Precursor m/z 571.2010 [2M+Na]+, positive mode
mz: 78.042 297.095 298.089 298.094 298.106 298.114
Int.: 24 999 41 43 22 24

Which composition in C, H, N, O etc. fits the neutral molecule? C13H14N4O3. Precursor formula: C26H28N8NaO6+. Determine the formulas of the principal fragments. 297.095 C13H14N4NaO3+. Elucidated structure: CC(C)NC(=O)c1ccn(-c2ccc([N+](=O)[O-])cc2)n1. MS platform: Bruker timsTOF Pro 2. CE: 40 eV. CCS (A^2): 232.1.
